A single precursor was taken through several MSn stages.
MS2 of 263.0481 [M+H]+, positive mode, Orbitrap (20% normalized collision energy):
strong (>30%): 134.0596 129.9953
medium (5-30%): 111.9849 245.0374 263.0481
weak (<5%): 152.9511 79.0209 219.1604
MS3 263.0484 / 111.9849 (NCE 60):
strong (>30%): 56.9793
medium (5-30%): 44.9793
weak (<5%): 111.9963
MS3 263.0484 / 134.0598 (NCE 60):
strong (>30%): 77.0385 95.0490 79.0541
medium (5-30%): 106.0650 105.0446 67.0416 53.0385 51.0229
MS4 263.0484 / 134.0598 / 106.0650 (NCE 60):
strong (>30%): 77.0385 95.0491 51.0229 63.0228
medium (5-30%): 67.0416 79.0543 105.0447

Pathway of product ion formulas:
C12H11N2O3S+, minus C8H9NO2 gives C4H2NOS+
C12H11N2O3S+, minus C4H3NO2S gives C8H8NO+, minus CO gives C7H8N+
{"formula": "C12H10N2O3S", "smiles": "Cc1cc(NC(=O)c2cscn2)ccc1C(=O)O"}
